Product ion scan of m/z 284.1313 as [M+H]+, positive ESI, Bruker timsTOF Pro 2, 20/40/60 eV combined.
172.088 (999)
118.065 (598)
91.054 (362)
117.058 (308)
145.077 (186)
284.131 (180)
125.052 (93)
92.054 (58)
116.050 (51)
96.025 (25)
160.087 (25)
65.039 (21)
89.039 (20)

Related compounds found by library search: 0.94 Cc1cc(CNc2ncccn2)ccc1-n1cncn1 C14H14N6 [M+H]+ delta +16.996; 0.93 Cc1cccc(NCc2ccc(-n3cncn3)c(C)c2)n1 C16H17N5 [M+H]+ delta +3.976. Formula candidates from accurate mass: C15H14FN5 (+2.5 ppm), C7H21N7OS2 (-3.1 ppm), C14H18FNO4 (+7.2 ppm), C10H20F2N3O2P (-7.4 ppm); 21 CHNOPSFCl formulas within 10 ppm. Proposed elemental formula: C15H14FN5. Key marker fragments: 91.054 = benzyl/tropylium. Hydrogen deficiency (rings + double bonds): 11. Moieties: benzene ring; pyridine; aryl fluoride. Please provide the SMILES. Cc1cc(CNc2ccc(F)cn2)ccc1-n1cncn1.
